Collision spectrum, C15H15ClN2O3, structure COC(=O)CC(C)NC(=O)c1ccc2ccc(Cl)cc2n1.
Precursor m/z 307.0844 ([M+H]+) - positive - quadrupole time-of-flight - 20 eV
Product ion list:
# M/Z, Int.
101.0607, 3
162.0110, 7
189.0221, 7
190.0060, 6
207.0327, 35
233.0485, 100
275.0589, 33
307.0855, 35
CCS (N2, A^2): 171.9
